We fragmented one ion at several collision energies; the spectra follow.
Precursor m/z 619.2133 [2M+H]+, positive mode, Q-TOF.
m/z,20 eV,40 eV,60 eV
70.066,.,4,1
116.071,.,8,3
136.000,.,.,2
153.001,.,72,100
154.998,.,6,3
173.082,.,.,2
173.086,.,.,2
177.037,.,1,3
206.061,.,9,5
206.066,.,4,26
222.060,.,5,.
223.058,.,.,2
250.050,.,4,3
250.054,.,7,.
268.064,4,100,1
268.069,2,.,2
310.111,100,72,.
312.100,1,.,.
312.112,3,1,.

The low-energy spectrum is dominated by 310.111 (C15H20NO4S+), the high-energy spectrum by 153.001 (C7H5O2S+).
- What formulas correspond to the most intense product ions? 310.111 C15H20NO4S+; 268.064 C12H14NO4S+; 153.001 C7H5O2S+
- Candidate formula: C15H19NO4S
- SMILES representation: CC(C)S(=O)c1ccc(C(=O)N2CCCC2C(=O)O)cc1
